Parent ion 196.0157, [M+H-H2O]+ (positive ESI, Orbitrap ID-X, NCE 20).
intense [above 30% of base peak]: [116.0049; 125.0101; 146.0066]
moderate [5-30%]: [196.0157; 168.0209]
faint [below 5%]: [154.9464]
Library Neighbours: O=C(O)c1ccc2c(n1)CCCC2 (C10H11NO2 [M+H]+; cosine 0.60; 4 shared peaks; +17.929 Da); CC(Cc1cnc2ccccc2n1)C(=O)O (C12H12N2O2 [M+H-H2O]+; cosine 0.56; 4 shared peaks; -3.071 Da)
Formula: C9H8ClNO3
Rdbe: 6
Smiles: CC(=O)Nc1ccc(Cl)c(C(=O)O)c1
Name: 5-acetamido-2-chlorobenzoic acid
